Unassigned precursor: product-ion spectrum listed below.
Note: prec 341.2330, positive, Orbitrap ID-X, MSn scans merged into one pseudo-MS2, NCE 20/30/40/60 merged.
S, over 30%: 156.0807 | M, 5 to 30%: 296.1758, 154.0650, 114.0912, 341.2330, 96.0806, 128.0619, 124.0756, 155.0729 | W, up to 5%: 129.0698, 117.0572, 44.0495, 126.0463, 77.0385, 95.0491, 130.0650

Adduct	[M+H]+
Precursor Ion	C20H29N4O+
Neutral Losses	C2H7N (dimethylamine or ethylamine) to 296.1758
Diagnostic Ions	77.0385 = phenyl
Formula	C20H28N4O
Rdbe	9
Groups	amide, tertiary amine, benzene ring, pyridine, piperidine
Smiles	CN(C)C1CCCN(CC(=O)NCCc2cccc3cccnc23)C1
